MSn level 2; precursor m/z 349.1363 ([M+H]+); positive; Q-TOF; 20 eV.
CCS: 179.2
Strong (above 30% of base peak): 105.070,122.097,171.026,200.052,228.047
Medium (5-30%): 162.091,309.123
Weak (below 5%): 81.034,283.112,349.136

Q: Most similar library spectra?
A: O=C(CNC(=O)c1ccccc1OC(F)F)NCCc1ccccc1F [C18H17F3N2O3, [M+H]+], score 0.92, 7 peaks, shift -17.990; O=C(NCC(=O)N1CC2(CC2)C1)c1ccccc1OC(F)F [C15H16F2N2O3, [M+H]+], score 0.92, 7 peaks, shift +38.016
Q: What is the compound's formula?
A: C18H18F2N2O3
Q: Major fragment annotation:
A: 309.123 C18H17N2O3+; 228.047 C10H8F2NO3+; 200.052 C9H8F2NO2+; 171.026 C8H5F2O2+; 162.091 C10H12NO+; 122.097 C8H12N+; 105.070 C8H9+
Q: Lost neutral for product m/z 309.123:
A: F2H2
Q: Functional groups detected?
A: amide; benzene ring
Q: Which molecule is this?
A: 2-{[2-(difluoromethoxy)phenyl]formamido}-N-(2-phenylethyl)acetamide
Q: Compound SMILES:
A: O=C(CNC(=O)c1ccccc1OC(F)F)NCCc1ccccc1
